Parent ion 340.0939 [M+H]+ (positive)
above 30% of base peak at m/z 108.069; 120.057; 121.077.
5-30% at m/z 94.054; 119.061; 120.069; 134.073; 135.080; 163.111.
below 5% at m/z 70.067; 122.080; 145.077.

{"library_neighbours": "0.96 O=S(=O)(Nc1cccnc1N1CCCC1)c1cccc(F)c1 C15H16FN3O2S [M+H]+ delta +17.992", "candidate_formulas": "C11H18ClF4NO4 (+1.7 ppm), C15H15F2N3O2S (+3.9 ppm), C12H13F4N3O4 (+7.1 ppm), C13H23FNO2PS2 (-7.6 ppm), C9H18Cl2F3N5O (+7.6 ppm); 84 CHNOPSFCl formulas within 10 ppm", "formula": "C15H15F2N3O2S", "precursor_ion": "C15H16F2N3O2S+", "diagnostic_ions": "70.067 = pyrrolinium (proline/pyrrolidine immonium)", "smiles": "O=S(=O)(Nc1cccnc1N1CCCC1)c1ccc(F)cc1F", "instrument": "Bruker timsTOF Pro 2", "collision_energy": "40 eV", "ccs": "170.8"}
